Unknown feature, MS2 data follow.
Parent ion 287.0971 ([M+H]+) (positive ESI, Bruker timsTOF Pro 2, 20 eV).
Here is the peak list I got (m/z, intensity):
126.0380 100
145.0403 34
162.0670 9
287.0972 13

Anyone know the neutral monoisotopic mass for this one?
286.0888
Calculated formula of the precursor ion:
C14H15N4OS+
Suggest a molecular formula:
C14H14N4OS
IHD?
10
Identify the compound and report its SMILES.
c1(C)cnc(C(C)NC(=O)c2cccc3cn[nH]c23)s1
